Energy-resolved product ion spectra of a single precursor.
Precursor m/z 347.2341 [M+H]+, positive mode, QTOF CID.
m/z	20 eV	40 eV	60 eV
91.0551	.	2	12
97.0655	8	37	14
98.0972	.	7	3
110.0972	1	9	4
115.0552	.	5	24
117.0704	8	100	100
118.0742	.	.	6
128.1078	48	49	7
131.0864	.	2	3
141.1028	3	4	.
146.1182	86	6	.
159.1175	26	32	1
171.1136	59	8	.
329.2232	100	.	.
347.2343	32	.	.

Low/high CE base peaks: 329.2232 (C20H29N2O2+) / 117.0704 (C9H9+).
Fragment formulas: 329.2232 C20H29N2O2+, 171.1136 C8H15N2O2+, 159.1175 C12H15+, 146.1182 C7H16NO2+, 128.1078 C7H14NO+, 117.0704 C9H9+, 115.0552 C9H7+, 97.0655 C6H9O+. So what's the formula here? C20H30N2O3. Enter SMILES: CC1CCCc2ccccc2C1NC(=O)N(C)CC1(O)CCOCC1.
